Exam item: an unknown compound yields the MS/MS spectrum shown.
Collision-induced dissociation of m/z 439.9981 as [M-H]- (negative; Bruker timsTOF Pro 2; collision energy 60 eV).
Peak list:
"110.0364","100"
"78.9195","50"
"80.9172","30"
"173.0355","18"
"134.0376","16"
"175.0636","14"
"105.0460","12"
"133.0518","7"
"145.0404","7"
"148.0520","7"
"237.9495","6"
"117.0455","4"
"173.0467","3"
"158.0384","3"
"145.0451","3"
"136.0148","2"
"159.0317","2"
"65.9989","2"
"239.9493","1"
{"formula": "C16H11BrF3N5O2", "smiles": "Cc1c(C(=O)Nc2ccc(Br)c(C(F)(F)F)c2)cnn1-c1ccc(=O)[nH]n1"}
